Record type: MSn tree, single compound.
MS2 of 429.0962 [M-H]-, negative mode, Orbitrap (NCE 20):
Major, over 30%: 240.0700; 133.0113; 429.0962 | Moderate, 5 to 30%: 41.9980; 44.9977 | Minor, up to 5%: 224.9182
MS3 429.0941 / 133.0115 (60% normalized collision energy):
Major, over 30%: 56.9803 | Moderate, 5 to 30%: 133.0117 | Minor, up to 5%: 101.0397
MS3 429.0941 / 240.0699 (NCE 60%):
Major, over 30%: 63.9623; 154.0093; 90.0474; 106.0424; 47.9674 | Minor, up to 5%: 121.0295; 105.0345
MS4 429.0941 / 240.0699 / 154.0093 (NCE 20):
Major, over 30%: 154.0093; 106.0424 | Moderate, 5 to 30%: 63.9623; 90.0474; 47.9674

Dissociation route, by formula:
C21H21N2O4S2-, minus C13H16N2O4S gives C8H5S-
C21H21N2O4S2-, minus C10H7NOS gives C11H14NO3S-, minus C4H8NO gives C7H6O2S-
1. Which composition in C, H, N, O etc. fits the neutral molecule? C21H22N2O4S2
2. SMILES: O=C(NCCc1ccc(S(=O)(=O)N2CCOCC2)cc1)c1cc2ccccc2s1
